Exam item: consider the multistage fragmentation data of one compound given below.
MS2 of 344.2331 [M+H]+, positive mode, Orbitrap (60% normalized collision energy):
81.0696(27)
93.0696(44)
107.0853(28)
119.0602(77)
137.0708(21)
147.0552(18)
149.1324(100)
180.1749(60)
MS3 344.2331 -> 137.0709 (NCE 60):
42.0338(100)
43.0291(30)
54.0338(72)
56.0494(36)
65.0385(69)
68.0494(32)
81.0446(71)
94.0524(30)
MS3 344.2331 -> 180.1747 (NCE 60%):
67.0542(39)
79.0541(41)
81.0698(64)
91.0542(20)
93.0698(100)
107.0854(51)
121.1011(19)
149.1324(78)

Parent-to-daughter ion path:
C20H30N3O2+ -(C13H21NO)-> C7H9N2O+
C20H30N3O2+ -(C8H8N2O2)-> C12H22N+
FORMULA	C20H29N3O2
SMILES	CN(CC12CC3CC(CC(C3)C1)C2)C(=O)c1cn[nH]c1C1CCOC1
